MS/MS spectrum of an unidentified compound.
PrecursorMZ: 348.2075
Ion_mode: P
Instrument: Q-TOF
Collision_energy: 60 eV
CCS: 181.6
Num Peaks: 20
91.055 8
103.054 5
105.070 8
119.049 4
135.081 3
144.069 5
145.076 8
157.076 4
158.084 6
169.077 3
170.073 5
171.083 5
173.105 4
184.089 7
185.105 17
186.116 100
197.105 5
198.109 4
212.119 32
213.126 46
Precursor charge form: [M+H]+
Neutral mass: 347.1998
State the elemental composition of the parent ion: C22H26N3O+
Main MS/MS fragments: 212.119 C13H14N3+; 186.116 C12H14N2+; 184.089 C11H10N3+; 105.070 C8H9+; 91.055 C7H7+
m/z 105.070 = C8H9+
Proposed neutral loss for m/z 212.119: C9H12O
Characteristic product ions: 91.055 = benzyl/tropylium
Deduce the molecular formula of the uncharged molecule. C22H25N3O
What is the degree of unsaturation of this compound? 12
Groups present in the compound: methoxy, aniline nitrogen, benzene ring, imidazole
Give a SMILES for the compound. COCc1ccc(CNc2cccc(-c3cn4c(n3)CCCC4)c2)cc1
